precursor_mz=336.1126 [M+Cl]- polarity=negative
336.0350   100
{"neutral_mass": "301.1426", "formula": "C16H19N3O3", "instrument": "Orbitrap ID-X", "collision_energy": "NCE 15"}
